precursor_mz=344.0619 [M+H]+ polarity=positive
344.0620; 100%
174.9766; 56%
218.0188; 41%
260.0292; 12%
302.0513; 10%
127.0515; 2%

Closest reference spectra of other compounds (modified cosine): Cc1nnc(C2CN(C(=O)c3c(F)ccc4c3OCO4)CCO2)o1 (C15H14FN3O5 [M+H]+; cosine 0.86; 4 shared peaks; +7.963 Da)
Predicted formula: C14H12ClF2N3O3
Which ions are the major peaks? 302.0513 C12H11ClF2N3O2+; 260.0292 C11H9ClF2NO2+; 218.0188 C9H7ClF2NO+; 174.9766 C7H2ClF2O+
Anyone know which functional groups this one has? amide, benzene ring, morpholine, aryl fluoride, aryl chloride
Deduced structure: Cc1nnc(C2CN(C(=O)c3ccc(F)c(Cl)c3F)CCO2)o1
MS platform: Bruker timsTOF Pro 2
CE: 20 eV
Collision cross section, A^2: 170.5
